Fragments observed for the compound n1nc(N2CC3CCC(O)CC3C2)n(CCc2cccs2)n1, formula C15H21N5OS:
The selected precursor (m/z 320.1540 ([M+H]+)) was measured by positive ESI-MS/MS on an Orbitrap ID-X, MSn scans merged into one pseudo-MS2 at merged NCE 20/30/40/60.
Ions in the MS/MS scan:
strong (>30%): 67.0541 [C5H7+] 111.0261 [C6H7S+] 320.1541 [C15H22N5OS+]
medium (5-30%): 44.9793 51.0229 [C4H3+] 65.0385 [C5H5+] 77.0384 [C6H5+] 78.0462 [C6H6+] 79.0540 [C6H7+] 95.0489 [C6H7O+] 124.1119 [C8H14N+] 149.1072 167.1179 302.1436 [C15H20N5S+]
weak (<5%): 41.0386 [C3H5+] 55.0290 70.9949 91.0541 [C7H7+] 93.0697 [C7H9+] 95.0853 [C7H11+]
